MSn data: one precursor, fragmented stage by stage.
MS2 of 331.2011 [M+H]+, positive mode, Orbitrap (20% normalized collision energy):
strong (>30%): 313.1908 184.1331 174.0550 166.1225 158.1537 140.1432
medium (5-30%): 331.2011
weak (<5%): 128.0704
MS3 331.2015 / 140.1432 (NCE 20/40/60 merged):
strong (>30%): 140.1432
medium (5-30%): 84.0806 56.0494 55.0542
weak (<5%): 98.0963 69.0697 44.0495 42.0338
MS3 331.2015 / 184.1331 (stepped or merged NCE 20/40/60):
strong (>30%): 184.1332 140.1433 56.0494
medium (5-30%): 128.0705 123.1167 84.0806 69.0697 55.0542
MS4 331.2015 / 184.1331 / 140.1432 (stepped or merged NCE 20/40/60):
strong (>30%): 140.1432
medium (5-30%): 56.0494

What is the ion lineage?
C19H27N2O3+, minus C10H9NO3 gives C9H18N+
C19H27N2O3+, minus C9H9NO gives C10H18NO2+, minus CO2 gives C9H18N+
Question: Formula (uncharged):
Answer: C19H26N2O3
Question: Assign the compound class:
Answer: Indolecarboxylic acids and derivatives
Question: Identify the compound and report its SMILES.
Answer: COc1ccc2[nH]c(C(=O)N3CCC(CC(C)(C)O)CC3)cc2c1
